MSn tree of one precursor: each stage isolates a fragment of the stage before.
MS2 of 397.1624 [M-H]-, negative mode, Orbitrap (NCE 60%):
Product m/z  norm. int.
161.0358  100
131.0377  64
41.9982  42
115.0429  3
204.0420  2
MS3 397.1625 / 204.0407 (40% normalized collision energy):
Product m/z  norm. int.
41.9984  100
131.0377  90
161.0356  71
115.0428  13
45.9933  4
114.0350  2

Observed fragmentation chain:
C19H21N6O4-, minus C10H15N3O gives C9H6N3O3-
Which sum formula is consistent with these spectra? C19H22N6O4
Q: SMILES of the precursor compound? Cc1[nH]ncc1CCCNC(=O)CCNC(=O)c1cc2cccc([N+](=O)[O-])c2[nH]1
